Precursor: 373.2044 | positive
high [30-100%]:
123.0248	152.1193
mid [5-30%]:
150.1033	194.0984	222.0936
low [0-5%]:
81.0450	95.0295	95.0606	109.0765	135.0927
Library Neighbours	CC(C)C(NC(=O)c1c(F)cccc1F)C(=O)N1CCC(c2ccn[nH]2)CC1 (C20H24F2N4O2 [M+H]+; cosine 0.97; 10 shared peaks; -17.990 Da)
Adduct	[M+H]+
Candidate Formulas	C20H25FN4O2 (+2.6 ppm), C12H24N10O4 (-2.9 ppm), C19H33ClN2OS (-8.3 ppm); 63 CHNOPSFCl formulas within 10 ppm
Formula	C20H25FN4O2
Fragments	222.0936 C12H13FNO2+, 194.0984 C11H13FNO+, 123.0248 C7H4FO+
Smiles	C1CC(c2ccn[nH]2)CCN1C(=O)C(NC(=O)c1ccccc1F)C(C)C
Instrument	Bruker timsTOF Pro 2
Collision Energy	stepped 20/40/60 eV
Ccs	187.8
